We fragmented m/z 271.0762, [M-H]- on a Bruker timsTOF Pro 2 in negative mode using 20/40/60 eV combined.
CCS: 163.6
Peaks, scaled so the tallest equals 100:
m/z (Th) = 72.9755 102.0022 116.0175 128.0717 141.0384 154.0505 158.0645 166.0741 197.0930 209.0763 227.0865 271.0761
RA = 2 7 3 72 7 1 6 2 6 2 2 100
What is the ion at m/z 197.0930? C9H13N2O3-. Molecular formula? C11H16N2O4S. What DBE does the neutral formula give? 5. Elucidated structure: O=C(CN1CSCC1=O)NC1(C(=O)O)CCCC1. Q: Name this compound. 1-[2-(4-oxo-1,3-thiazolidin-3-yl)acetamido]cyclopentane-1-carboxylic acid.
